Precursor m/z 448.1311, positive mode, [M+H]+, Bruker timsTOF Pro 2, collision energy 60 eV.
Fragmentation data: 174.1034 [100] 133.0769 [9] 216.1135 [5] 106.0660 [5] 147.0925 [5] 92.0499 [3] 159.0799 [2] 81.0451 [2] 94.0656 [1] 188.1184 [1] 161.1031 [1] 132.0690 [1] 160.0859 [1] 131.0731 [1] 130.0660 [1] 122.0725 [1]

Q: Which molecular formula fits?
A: C21H23Cl2N5O2
Q: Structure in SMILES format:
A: Cc1cc2nc(C)c(CCC(=O)N(C)CC(=O)Nc3ccc(Cl)c(Cl)c3)c(C)n2n1
